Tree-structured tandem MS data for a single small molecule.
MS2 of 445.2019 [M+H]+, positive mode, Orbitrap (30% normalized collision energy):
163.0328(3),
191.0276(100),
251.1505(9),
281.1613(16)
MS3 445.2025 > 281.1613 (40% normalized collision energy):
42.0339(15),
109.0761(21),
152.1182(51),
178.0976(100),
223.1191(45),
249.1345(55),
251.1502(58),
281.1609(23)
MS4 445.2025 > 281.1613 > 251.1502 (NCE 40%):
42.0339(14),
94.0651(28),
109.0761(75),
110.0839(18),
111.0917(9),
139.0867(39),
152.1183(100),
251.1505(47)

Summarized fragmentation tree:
C21H29N6O3S+ -(C8H8N2S)-> C13H21N4O3+ -(CH2O)-> C12H19N4O2+
- Formula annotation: C21H28N6O3S
- Proposed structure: C(=O)(c1sc(-n2cccc2)nc1C)N1CCC(c2nn(CCOC)c(=O)n2CC)CC1
